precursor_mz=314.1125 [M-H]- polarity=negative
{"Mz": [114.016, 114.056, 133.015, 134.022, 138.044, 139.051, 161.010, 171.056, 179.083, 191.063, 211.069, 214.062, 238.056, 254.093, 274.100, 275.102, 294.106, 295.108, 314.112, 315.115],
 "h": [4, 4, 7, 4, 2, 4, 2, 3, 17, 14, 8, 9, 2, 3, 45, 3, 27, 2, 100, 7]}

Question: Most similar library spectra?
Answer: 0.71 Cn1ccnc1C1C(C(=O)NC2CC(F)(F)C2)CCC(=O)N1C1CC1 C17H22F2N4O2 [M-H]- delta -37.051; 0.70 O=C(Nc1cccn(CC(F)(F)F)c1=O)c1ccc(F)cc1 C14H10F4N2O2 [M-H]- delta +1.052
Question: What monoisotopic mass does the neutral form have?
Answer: 315.1195
Question: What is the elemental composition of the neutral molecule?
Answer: C14H16F3N3O2
Question: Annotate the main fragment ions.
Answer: 294.106 C14H14F2N3O2-, 274.100 C14H13FN3O2-, 179.083 C9H11N2O2-
Question: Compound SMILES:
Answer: O=C(CN(C(=O)c1c[nH]c(C(F)(F)F)c1)C1CC1)NC1CC1
Question: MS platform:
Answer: Bruker timsTOF Pro 2
Question: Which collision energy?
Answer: 20/40/60 eV combined
Question: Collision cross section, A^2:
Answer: 170.0
